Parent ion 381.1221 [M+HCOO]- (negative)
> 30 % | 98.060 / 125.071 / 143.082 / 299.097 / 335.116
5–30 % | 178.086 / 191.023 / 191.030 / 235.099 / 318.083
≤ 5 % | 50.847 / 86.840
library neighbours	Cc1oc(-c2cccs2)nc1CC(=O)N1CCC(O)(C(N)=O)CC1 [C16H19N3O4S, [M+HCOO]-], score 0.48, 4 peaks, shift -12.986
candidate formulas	C16H21N2O4P (0.0 ppm), C17H21ClN2O3 (-0.5 ppm), C12H22Cl2N6O (+2.0 ppm); 64 CHNOPSFCl formulas within 10 ppm
formula	C17H21ClN2O3
fragments	335.116 C17H20ClN2O3-, 299.097 C17H16ClN2O-, 143.082 C6H11N2O2-, 125.071 C6H9N2O-, 98.060 C5H8NO-
neutral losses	CH2O2 (formic acid from the adduct) to 335.116
rdbe	8
groups	amide, alcohol, benzene ring, piperidine, aryl chloride
smiles	C1(Cc2ccccc2Cl)(C(=O)N2CCCC(O)(C(N)=O)C2)CC1
instrument	Bruker timsTOF Pro 2
collision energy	40 eV
ccs	186.5
